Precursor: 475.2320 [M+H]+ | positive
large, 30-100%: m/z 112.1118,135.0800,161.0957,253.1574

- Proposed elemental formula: C26H34O8
- What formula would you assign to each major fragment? 253.1574 C18H21O+, 161.0957 C11H13O+, 135.0800 C9H11O+
- Degree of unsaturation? 10
- Based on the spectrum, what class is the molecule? Steroids and steroid derivatives / Pregnane steroids
- Elucidated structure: C1C(O)C2C(CC(C)C3=CC(=O)C=CC32C)C2CCC(O)(C(=O)COC(=O)CCC(=O)O)C12C
- Library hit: Methylprednisolone hemisuccinate
- Instrument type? Orbitrap ID-X
- Which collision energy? NCE 30
